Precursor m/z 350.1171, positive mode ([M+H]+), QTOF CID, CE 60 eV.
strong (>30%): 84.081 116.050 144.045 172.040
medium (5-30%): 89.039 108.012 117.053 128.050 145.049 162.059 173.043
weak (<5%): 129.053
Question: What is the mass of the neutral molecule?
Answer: 349.1096
Question: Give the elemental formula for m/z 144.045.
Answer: C9H6NO+
Question: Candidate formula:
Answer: C16H19N3O4S
Question: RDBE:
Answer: 9
Question: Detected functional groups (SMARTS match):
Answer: amide; sulfonamide; benzene ring; pyridine; pyrrolidine
Question: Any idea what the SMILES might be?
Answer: CS(=O)(=O)N1CCCC1CNC(=O)c1c[nH]c2ccccc2c1=O
